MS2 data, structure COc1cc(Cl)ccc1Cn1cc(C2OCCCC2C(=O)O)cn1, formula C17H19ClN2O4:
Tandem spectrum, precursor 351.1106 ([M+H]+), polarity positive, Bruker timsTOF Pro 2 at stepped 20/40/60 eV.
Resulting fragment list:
m/z 89.039 (9.0) [C7H5+], m/z 99.000 (4.6) [C5H4Cl+], m/z 125.016 (62.6) [C7H6Cl+], m/z 155.026 (100.0) [C8H8ClO+], m/z 351.111 (7.4) [C17H20ClN2O4+]
